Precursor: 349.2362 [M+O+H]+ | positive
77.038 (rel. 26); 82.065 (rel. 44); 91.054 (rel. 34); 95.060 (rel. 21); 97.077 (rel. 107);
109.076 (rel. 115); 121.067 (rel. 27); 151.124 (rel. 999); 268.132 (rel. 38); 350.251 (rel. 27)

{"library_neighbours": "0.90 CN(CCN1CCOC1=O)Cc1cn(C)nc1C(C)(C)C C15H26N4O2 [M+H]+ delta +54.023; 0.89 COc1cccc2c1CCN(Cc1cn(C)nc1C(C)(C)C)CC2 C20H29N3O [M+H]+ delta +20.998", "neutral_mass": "332.2325", "candidate_formulas": "C17H28N6O (+4.7 ppm), C17H36N2S2 (+6.1 ppm), C16H32N2O5 (+8.7 ppm); 14 CHNOPSFCl formulas within 10 ppm", "formula": "C17H28N6O", "groups": "methoxy, tertiary amine, pyrrolidine, pyrazole", "smiles": "COC1CC(c2nncn2C)N(Cc2cn(C)nc2C(C)(C)C)C1", "instrument": "Bruker timsTOF Pro 2", "collision_energy": "20/40/60 eV combined"}
